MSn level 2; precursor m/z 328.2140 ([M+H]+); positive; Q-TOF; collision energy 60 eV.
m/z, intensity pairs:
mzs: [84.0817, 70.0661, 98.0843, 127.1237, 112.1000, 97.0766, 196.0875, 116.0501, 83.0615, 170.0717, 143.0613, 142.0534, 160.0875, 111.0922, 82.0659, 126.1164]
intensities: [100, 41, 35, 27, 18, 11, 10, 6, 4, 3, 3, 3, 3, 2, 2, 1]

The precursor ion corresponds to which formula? C18H26N5O+. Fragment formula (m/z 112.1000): C6H12N2+. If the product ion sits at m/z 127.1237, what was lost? C11H11N3O. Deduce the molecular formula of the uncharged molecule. C18H25N5O. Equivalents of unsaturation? 9. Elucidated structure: CCN1CCN(CCC(=O)Nc2ccn(-c3ccccc3)n2)CC1.
